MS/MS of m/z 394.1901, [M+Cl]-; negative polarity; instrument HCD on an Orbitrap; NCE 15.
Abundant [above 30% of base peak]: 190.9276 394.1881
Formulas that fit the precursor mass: C18H31F2N3S (+0.1 ppm), C20H29N3O3 (-0.5 ppm), C16H33F3NO2P (+1.7 ppm), C15H30ClN7O (+1.8 ppm), C15H32F3N3OS (-3.1 ppm); 15 CHNOPSFCl formulas within 5 ppm
State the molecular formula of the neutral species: C20H29N3O3
